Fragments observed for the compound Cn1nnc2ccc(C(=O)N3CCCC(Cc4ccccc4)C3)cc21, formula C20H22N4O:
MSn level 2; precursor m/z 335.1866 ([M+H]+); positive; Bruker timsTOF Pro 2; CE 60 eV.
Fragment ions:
77.0383: 37
78.0337: 19
79.0538: 12
91.0543: 48
104.0499: 39
106.0649: 8
115.0543: 10
117.0701: 13
133.0637: 100
147.0796: 28
160.0507: 9
162.0664: 13
189.0775: 55
203.0935: 9
243.1248: 7
